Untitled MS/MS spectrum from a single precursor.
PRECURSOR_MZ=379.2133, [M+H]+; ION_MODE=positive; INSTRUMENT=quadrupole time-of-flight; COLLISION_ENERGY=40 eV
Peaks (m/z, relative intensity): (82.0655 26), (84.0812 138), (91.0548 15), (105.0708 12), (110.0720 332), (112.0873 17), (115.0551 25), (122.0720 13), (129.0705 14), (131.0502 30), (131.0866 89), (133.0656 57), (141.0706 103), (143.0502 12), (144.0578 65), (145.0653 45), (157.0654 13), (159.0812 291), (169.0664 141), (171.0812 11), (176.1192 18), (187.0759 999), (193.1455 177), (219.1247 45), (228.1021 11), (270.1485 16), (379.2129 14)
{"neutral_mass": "378.2056", "fragments": "187.0759 C12H11O2+; 159.0812 C11H11O+; 110.0720 C5H8N3+", "formula": "C22H26N4O2", "smiles": "CN(c1cccnn1)C1CCN(C(=O)C2CC23CCOc2ccccc23)CC1"}
